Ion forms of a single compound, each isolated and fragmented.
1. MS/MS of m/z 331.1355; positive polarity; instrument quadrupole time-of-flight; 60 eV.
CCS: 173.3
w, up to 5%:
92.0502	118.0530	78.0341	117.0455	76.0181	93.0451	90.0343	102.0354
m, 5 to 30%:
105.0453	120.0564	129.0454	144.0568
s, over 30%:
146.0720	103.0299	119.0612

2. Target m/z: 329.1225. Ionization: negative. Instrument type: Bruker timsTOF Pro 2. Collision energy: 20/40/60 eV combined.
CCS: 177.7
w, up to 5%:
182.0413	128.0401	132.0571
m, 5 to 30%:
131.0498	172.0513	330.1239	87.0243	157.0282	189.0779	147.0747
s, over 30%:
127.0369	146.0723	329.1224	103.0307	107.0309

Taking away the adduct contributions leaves 330.1282 from 331.1355 as [M+H]+, 330.1298 from 329.1225 as [M-H]-.
{"formula": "C17H16F2N4O", "fragments": "from the [M+H]+ precursor, 118.0530 C7H6N2+; 105.0453 C6H5N2+; 78.0341 C5H4N+; 76.0181 C5H2N+", "smiles": "CN(CC(=O)NCCc1cc(F)cc(F)c1)c1ccc(C#N)cn1"}
